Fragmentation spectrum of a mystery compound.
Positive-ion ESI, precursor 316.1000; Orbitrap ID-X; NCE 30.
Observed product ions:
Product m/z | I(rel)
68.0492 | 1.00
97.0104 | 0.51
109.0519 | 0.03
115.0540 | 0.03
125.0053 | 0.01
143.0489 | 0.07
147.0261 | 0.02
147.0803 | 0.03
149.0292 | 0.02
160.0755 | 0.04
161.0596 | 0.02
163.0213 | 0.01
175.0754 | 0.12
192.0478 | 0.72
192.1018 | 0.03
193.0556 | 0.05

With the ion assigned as [M+H]+, the free molecule has mass 316.1000 - 1.0073 = 315.0927.
Elemental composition C17H17NO3S (-0.6 ppm, RDBE 10), picked from 24 formulas within 5 ppm.
Annotated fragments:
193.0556 C10H11NOS+, loss of C7H7O2
192.0478 C10H10NOS+, loss of C7H8O2
175.0754 C11H11O2+, loss of C6H7NOS
160.0755 C10H10NO+, loss of C7H8O2S
143.0489 C10H7O+, loss of C7H11NO2S
97.0104 C5H5S+, loss of C12H13NO3
68.0492 C4H6N+, loss of C13H12O3S
Assign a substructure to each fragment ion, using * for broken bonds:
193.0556 *CC#CCNC(=O)Cc1cccs1
192.0478 *CC#CCNC(=O)Cc1cccs1
175.0754 *CC#CCOc1ccccc1OC
160.0755 *NCC#CCOc1ccccc1*
What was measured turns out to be COc1ccccc1OCC#CCNC(=O)Cc1cccs1, i.e. C17H17NO3S.
